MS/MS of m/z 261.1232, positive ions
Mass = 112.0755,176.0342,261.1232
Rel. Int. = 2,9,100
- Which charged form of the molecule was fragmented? [M+H]+
- Which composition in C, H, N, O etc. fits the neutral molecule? C14H16N2O3
- Which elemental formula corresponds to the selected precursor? C14H17N2O3+
- What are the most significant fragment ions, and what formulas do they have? 176.0342 C9H6NO3+
- Which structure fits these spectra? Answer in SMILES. O=C1COc2ccc(C(=O)N3CCCCC3)cc2N1
- Instrument: Orbitrap ID-X
- CE: 15% (normalized)
